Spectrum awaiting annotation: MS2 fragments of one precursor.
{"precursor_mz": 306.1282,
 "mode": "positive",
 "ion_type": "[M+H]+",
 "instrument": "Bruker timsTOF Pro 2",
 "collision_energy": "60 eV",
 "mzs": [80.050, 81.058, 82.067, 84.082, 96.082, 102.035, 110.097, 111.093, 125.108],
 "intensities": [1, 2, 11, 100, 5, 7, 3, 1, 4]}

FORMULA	C15H19N3O2S
SMILES	C1CCN2CC(C)N(S(=O)(=O)c3cccc(C#N)c3)CC12
